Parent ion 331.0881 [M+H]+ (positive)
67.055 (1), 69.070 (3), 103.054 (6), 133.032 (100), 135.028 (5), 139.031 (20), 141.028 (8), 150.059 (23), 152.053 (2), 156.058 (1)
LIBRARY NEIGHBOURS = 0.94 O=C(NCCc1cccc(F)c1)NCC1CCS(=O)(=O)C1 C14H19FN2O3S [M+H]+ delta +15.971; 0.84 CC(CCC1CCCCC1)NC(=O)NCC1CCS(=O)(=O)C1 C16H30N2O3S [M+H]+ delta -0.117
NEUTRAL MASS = 330.0805
CANDIDATE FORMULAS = C14H19ClN2O3S (+1.0 ppm), C12H18N4O3S2 (-3.7 ppm), C18H10F4N2 (+8.5 ppm); 84 CHNOPSFCl formulas within 10 ppm
FORMULA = C14H19ClN2O3S
SMILES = O=C(NCCc1cccc(Cl)c1)NCC1CCS(=O)(=O)C1
NAME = 1-[2-(3-chlorophenyl)ethyl]-3-[(1,1-dioxo-1lambda6-thiolan-3-yl)methyl]urea
INSTRUMENT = Bruker timsTOF Pro 2
COLLISION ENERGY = 40 eV
CCS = 168.1
